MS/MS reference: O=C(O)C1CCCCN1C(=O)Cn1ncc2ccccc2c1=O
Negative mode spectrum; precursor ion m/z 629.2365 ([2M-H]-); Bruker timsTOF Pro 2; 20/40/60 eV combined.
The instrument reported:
large [above 30% of base peak]: m/z 314.1153
medium [5-30%]: m/z 128.0728
small [below 5%]: m/z 102.0358 131.0350 145.0420 252.1135
Collision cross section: 235.1
